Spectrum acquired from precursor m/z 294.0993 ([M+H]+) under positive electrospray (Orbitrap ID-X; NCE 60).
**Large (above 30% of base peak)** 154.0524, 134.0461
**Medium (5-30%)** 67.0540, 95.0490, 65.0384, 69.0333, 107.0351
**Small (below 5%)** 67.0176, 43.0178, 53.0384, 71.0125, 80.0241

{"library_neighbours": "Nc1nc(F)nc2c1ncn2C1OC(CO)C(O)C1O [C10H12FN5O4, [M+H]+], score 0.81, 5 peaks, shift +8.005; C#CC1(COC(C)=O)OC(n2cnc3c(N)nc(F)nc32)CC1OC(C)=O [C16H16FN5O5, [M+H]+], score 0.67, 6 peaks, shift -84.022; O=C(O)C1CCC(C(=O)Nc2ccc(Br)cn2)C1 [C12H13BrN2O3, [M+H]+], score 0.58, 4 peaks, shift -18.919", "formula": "C12H12FN5O3", "fragments": "154.0524 C5H5FN5+; 134.0461 C5H4N5+; 95.0490 C6H7O+; 69.0333 C4H5O+; 67.0540 C5H7+; 67.0176 C4H3O+; 65.0384 C5H5+; 43.0178 C2H3O+", "smiles": "C#CC1(CO)OC(n2cnc3c(N)nc(F)nc32)CC1O", "name": "Islatravir"}
